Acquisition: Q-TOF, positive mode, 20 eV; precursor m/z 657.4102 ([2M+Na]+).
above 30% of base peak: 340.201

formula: C18H27N3O2
